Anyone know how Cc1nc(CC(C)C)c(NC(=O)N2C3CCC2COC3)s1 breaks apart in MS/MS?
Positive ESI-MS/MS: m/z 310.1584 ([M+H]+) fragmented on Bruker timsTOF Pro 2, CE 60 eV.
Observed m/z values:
strong (>30%): 125.017 126.025 154.020
medium (5-30%): 197.075
weak (<5%): 85.970 111.986 112.022
Ion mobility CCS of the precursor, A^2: 177.1
